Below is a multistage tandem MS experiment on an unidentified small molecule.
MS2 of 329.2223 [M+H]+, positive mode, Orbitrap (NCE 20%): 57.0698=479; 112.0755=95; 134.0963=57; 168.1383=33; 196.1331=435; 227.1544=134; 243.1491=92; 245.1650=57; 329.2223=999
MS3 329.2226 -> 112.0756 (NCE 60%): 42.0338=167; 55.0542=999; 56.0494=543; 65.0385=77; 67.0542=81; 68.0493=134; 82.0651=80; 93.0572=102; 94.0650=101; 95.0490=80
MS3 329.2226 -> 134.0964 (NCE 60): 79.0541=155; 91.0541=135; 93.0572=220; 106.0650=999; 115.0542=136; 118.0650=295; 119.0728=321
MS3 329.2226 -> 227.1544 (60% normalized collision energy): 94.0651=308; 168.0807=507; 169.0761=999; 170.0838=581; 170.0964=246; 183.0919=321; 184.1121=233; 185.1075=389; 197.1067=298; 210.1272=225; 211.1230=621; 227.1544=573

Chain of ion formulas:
C20H29N2O2+ -(C14H19NO)-> C6H10NO+
C20H29N2O2+ -(C11H17NO2)-> C9H12N+
C20H29N2O2+ -(C5H10O2)-> C15H19N2+
{"formula": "C20H28N2O2", "smiles": "C1c2ccccc2N(C(=O)C2CCN(C(=O)C(C)(C)C)CC2)C1C"}
